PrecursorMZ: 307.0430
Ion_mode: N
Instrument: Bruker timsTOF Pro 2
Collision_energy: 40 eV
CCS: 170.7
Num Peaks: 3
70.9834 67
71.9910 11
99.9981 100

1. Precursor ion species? [M-H]-
2. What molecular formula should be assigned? C13H13ClN4OS
3. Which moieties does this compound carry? urea, benzene ring, aryl chloride
4. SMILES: O=C(Nc1cnns1)NC1(c2ccc(Cl)cc2)CCC1
